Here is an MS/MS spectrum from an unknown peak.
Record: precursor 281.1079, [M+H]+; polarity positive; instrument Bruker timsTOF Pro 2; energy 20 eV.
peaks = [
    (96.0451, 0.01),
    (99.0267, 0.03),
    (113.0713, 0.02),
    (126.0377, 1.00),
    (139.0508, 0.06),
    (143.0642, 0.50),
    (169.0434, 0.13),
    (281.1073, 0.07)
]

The [M+H]+ assignment implies a neutral mass of 281.1079 - 1.0073 = 280.1006 Da.
Note: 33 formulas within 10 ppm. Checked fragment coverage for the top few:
C9H17FN4O3S +0.3 ppm, 99%
C10H21N2O3PS -1.5 ppm, 100%
C11H21ClN2O2S -2.2 ppm, 89%
C12H16N4O2S +4.4 ppm, 99%
C9H20N4O2S2 -7.7 ppm, 89%
Result: C12H16N4O2S (+4.4 ppm, RDBE 7). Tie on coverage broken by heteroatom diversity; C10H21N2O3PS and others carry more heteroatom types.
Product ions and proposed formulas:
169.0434 C7H9N2OS+, loss of C5H8N2O
143.0642 C6H11N2S+, loss of C6H6N2O2
139.0508 C6H7N2O2+, loss of C6H10N2S
126.0377 C6H8NS+, loss of C6H9N3O2
The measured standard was 1-(3,5-dimethyl-1,2-oxazol-4-yl)-3-[(5-ethyl-1,3-thiazol-2-yl)methyl]urea (C12H16N4O2S), SMILES CCc1cnc(CNC(=O)Nc2c(C)noc2C)s1.
